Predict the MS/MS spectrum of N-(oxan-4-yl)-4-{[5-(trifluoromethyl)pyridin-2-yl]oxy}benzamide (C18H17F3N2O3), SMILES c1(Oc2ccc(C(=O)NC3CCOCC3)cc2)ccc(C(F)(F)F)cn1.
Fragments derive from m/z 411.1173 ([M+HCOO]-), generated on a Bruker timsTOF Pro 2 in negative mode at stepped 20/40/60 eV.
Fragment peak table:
over 30% | 162.0171, 365.1112
5 to 30% | 238.0479
